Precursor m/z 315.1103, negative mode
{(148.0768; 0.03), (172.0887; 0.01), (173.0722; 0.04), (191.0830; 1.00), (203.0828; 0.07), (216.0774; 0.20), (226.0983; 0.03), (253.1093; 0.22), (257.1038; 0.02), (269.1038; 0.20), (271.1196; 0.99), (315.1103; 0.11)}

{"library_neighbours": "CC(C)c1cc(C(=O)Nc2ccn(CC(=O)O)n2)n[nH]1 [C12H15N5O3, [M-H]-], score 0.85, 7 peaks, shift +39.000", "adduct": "[M-H]-", "formula": "C15H16N4O4", "smiles": "c12cc(C(=O)Nc3ccn(CC(=O)O)n3)c(=O)[nH]c1CCCC2", "instrument": "Bruker timsTOF Pro 2", "collision_energy": "20 eV", "ccs": "189.3"}
